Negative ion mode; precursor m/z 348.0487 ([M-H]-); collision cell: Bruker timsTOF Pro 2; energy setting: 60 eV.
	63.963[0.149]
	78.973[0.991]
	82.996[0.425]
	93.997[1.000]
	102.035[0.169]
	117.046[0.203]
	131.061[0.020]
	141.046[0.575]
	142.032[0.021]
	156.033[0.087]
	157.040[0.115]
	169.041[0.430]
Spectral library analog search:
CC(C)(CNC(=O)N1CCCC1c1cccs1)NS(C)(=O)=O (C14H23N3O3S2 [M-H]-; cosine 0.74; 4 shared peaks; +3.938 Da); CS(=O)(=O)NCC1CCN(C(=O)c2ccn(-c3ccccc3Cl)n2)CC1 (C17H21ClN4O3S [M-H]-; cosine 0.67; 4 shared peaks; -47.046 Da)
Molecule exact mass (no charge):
349.0555
Molecular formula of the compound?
C15H15N3O3S2
Q: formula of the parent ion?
C15H14N3O3S2-
Which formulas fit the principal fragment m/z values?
169.041 C10H5N2O-, 141.046 C9H5N2-, 117.046 C7H5N2-, 93.997 CH4NO2S-, 82.996 C4H3S-
Rings/DBs:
10
Please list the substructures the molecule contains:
amide, aniline nitrogen, nitrile, sulfonamide, benzene ring, thiophene
Putative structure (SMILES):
CS(=O)(=O)N(CC(=O)NCc1cccs1)c1cccc(C#N)c1
